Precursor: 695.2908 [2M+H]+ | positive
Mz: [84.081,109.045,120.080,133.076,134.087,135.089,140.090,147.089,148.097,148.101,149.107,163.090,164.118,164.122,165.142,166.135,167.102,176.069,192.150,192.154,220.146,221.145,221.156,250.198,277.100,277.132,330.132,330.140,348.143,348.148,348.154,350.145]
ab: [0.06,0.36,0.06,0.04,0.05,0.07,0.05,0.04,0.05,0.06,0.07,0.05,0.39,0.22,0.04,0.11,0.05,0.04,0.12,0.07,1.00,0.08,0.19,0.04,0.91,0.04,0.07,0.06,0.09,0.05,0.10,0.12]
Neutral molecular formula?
C18H22ClN3O2
Which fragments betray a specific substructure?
84.081 = tetrahydropyridinium (piperidine type)
What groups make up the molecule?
amide; benzene ring; piperidine; pyrazole; aryl chloride
Putative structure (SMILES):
c1(Cl)ccccc1OC(C)C(=O)N1CCCC(c2cc(C)[nH]n2)C1
Which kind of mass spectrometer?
Bruker timsTOF Pro 2
Energy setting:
60 eV
CCS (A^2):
260.5
